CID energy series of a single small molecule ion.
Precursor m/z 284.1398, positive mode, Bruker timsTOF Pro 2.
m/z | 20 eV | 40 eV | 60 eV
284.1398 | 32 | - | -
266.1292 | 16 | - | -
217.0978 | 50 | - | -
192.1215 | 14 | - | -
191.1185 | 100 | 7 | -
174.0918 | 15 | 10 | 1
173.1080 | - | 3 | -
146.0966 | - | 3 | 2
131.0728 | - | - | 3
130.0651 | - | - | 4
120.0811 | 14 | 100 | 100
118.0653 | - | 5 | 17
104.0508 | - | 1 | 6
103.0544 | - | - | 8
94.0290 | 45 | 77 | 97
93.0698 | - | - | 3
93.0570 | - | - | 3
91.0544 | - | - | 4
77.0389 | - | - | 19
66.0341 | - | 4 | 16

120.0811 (C8H10N+) becomes the base peak at high energy, while 191.1185 (C11H15N2O+) holds that role at low energy.
adduct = [M+H]+
fragments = 266.1292 C16H16N3O+; 217.0978 C12H13N2O2+; 191.1185 C11H15N2O+; 174.0918 C11H12NO+; 120.0811 C8H10N+; 118.0653 C8H8N+; 94.0290 C5H4NO+; 77.0389 C6H5+
formula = C16H17N3O2
smiles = CC1CC(NC(=O)c2ccc[nH]2)C(=O)N1c1ccccc1
name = N-(5-methyl-2-oxo-1-phenylpyrrolidin-3-yl)-1H-pyrrole-2-carboxamide
